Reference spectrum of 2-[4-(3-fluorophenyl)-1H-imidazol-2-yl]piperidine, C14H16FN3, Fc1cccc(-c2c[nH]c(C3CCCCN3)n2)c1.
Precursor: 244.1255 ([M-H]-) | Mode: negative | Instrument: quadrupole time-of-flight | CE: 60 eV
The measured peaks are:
- ABUNDANT, > 30 %: 187.069 186.048 134.042
- LESS ABUNDANT, 5–30 %: 161.053 159.036 117.045 114.034
